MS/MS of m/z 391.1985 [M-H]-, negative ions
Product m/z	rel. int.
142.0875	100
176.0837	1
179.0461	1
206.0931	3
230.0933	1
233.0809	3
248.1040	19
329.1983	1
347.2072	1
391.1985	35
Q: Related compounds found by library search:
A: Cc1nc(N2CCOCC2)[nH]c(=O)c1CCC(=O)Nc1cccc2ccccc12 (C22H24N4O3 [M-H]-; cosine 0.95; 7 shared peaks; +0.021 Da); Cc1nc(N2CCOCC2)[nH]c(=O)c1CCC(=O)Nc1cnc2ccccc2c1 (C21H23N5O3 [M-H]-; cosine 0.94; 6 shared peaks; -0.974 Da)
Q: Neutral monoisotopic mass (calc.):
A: 392.2060
Q: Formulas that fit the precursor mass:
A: C19H28N4O5 (-0.5 ppm), C19H34ClFN2OS (-1.7 ppm), C21H38Cl2S (-3.4 ppm), C12H25F5N8O (-3.5 ppm), C21H32ClF3O (-9.2 ppm); 71 CHNOPSFCl formulas within 10 ppm
Q: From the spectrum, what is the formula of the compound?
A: C19H28N4O5
Q: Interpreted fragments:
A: 248.1040 C12H14N3O3-, 142.0875 C7H12NO2-
Q: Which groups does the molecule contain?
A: carboxylic acid; amide; morpholine; pyrimidine
Q: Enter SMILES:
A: Cc1nc(N2CCOCC2)[nH]c(=O)c1CCC(=O)NC1(C(=O)O)CCCCC1
Q: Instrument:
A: Bruker timsTOF Pro 2
Q: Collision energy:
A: 20/40/60 eV combined
Q: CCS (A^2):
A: 197.0
